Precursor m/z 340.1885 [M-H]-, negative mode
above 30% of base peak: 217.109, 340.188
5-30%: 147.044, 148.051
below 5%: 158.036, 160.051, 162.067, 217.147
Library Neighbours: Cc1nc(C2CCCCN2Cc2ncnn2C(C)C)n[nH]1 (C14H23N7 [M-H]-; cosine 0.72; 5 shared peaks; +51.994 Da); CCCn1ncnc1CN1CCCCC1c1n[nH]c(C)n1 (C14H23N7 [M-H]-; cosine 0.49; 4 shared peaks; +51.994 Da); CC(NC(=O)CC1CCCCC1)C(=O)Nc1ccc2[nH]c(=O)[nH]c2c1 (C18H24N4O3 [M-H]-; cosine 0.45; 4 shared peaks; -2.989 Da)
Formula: C17H23N7O
Precursor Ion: C17H22N7O-
Fragments: 217.109 C11H13N4O-, 160.051 C8H6N3O-, 148.051 C7H6N3O-, 147.044 C7H5N3O-
Groups: tertiary amine, aniline nitrogen, benzene ring, piperazine, imidazole
Smiles: C(c1nc(C(C)C)n[nH]1)N1CCN(c2cccc3[nH]c(=O)[nH]c23)CC1
Instrument: Orbitrap ID-X
Collision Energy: merged NCE 20/30/60
